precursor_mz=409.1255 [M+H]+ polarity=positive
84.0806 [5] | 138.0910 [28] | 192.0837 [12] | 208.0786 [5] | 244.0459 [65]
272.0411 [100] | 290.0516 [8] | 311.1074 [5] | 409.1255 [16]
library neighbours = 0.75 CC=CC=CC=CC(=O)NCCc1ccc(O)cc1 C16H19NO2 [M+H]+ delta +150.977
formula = C19H24N2O4S2
rdbe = 9
smiles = COc1ccc(NC(=O)C2CCCN(S(=O)(=O)c3ccc(C)s3)C2)cc1C
instrument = Orbitrap ID-X
collision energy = NCE 20
